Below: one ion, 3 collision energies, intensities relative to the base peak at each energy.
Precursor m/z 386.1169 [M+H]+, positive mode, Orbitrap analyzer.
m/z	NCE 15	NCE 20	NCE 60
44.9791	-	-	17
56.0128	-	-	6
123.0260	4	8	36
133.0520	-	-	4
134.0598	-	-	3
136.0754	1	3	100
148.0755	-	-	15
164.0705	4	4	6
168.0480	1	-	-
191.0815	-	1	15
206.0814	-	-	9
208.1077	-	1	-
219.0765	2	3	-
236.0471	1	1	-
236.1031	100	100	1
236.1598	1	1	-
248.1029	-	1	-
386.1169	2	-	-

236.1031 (C11H14N3O3+) dominates at low energy and 136.0754 (C8H10NO+) at high energy.
Fragments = 236.1031 C11H14N3O3+, 191.0815 C10H11N2O2+, 148.0755 C9H10NO+, 136.0754 C8H10NO+, 123.0260 C7H7S+, 44.9791 CHS+
Formula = C19H19N3O4S
Smiles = O=C(CSc1ccccc1)NN1CC(=O)N(c2cccc(OC)c2)CC1=O
